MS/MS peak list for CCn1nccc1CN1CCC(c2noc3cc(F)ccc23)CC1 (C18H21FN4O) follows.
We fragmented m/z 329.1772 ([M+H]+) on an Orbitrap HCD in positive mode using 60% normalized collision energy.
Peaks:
109.076  66 C6H9N2+, 99.055  8, 82.065  2 C5H8N+, 81.044  100 C4H5N2+, 54.034  2 C3H4N+
